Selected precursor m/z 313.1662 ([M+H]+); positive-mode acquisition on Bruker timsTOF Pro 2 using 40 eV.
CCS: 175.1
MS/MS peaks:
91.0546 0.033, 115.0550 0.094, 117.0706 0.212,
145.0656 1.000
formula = C17H20N4O2
groups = amide; methoxy; benzene ring; pyrrolidine
smiles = COC1CC(c2ncn[nH]2)N(C(=O)c2ccc3c(c2)CCC3)C1
name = 5-[(2S,4R)-1-(2,3-dihydro-1H-indene-5-carbonyl)-4-methoxypyrrolidin-2-yl]-1H-1,2,4-triazole
